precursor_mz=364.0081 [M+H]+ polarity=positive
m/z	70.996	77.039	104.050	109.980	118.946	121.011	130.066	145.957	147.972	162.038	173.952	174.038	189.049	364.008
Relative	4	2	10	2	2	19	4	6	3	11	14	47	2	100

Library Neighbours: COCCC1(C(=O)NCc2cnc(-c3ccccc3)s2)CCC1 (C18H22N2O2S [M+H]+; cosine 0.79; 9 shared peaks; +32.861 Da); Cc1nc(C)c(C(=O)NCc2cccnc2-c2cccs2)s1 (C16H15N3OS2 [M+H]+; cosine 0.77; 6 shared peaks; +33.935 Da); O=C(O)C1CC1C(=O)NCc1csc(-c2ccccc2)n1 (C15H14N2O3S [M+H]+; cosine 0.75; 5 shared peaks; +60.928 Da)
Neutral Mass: 363.0000
Formula: C16H11Cl2N3OS
Fragments: 174.038 C10H8NS+; 162.038 C9H8NS+; 145.957 C5H2Cl2N+
Groups: amide; benzene ring; pyridine; thiazole; aryl chloride
Smiles: O=C(NCc1cnc(-c2ccccc2)s1)c1c(Cl)cncc1Cl
Instrument: Bruker timsTOF Pro 2
Collision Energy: 20/40/60 eV combined
Ccs: 181.9
